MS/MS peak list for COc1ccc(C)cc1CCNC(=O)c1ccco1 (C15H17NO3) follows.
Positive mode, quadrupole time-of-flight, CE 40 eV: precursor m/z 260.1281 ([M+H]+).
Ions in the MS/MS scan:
STRONG: m/z 91.0544 [C7H7+]	117.0704 [C9H9+]	119.0859 [C9H11+]	134.0732 [C9H10O+]	149.0968 [C10H13O+]
MEDIUM: m/z 77.0389 [C6H5+]	79.0544 [C6H7+]	93.0702 [C7H9+]	95.0130 [C5H3O2+]	103.0545 [C8H7+]	104.0621 [C8H8+]	115.0546 [C9H7+]	119.0498 [C8H7O+]	133.0655 [C9H9O+]
